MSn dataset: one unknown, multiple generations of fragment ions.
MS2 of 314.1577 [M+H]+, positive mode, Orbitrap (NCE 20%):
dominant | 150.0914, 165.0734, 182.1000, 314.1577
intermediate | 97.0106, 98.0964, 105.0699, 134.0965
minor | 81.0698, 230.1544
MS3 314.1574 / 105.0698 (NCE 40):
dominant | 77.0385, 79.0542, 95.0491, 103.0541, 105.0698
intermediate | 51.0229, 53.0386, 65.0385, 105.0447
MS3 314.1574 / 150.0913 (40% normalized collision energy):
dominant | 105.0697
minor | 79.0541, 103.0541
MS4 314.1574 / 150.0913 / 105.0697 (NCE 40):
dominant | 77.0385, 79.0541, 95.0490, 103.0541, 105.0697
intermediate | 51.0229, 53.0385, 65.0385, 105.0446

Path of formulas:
C19H24NOS+, minus C11H15NOS gives C8H9+
C19H24NOS+, minus C10H12S gives C9H12NO+, minus CH3NO gives C8H9+
- From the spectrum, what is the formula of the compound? C19H23NOS
- Structural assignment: Cc1cccc(CC(=O)NCC2(c3ccsc3)CCCC2)c1
